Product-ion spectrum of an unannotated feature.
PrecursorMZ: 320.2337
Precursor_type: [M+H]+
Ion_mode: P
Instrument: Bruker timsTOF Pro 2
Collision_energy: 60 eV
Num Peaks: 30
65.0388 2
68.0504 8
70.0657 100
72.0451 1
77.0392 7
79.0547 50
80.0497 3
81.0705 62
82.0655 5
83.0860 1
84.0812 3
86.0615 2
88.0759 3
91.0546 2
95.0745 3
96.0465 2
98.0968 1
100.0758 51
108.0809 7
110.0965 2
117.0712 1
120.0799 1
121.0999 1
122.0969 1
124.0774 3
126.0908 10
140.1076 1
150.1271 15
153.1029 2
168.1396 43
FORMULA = C18H29N3O2
NAME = 2-[3-({2-[(dimethylamino)methyl]pyridin-4-yl}oxy)pyrrolidin-1-yl]cyclohexan-1-ol
SMILES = N(C)(C)Cc1cc(OC2CCN(C3CCCCC3O)C2)ccn1
